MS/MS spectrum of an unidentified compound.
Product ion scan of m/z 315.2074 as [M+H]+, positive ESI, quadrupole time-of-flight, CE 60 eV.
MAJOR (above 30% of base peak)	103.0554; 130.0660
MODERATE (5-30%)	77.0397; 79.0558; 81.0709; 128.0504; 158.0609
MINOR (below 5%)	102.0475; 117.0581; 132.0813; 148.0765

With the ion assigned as [M+H]+, the free molecule has mass 315.2074 - 1.0073 = 314.2001.
Accurate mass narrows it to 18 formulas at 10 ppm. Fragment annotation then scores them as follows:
C12H26N8S 0.0 ppm, 40%
C19H26N2O2 +2.2 ppm, 100%
C14H24F2N6 -9.3 ppm, 40%
Formula C19H26N2O2 matches the most product ion signal (+2.2 ppm, 8 rings plus double bonds).
The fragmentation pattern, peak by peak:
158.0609 C10H8NO+, loss of C9H19NO
130.0660 C9H8N+, loss of C10H19NO2
128.0504 C9H6N+, loss of C10H21NO2
81.0709 C6H9+, loss of C13H18N2O2
79.0558 C6H7+, loss of C13H20N2O2
77.0397 C6H5+, loss of C13H22N2O2; phenyl
Which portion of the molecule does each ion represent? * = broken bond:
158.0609 *C(=O)c1cccc2c1ccn2C
130.0660 *c1cccc2c1ccn2C
128.0504 *c1cccc2c1ccn2C
81.0709 *C1CC(*)C1(C)C
What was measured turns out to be CCOC1CC(N(C)C(=O)c2cccc3c2ccn3C)C1(C)C, i.e. C19H26N2O2.
